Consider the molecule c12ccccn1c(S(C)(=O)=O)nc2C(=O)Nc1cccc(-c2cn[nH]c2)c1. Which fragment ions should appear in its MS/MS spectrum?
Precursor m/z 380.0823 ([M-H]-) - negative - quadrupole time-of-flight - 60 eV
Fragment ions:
BIG PEAKS, > 30 %: [117.046 [C7H5N2-],157.041,184.052 [C10H6N3O-]]
MID-SIZE PEAKS, 5–30 %: [63.963 [O2S-],78.986 [CH3O2S-],131.060,158.073 [C9H8N3-],183.067]
SMALL PEAKS, ≤ 5 %: [131.065,155.059,155.063]
Ion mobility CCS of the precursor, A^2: 197.9
